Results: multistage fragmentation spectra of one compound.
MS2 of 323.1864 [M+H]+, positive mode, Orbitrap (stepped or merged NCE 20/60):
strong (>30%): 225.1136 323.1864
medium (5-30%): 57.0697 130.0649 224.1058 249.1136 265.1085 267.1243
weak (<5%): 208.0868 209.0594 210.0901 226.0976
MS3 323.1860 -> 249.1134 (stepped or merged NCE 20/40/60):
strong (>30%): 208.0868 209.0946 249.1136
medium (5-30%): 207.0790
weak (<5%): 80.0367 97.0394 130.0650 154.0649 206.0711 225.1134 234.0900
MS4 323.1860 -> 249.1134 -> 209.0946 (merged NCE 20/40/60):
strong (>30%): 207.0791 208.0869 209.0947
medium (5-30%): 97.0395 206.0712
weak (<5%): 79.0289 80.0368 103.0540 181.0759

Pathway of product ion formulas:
C19H23N4O+ -(C4H10O)-> C15H13N4+ -(C2H2N)-> C13H11N3+
Chemical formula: C19H22N4O
Any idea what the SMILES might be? Cc1c(-c2cccc(NC(=O)CC(C)(C)C)c2)nc2ncccn12
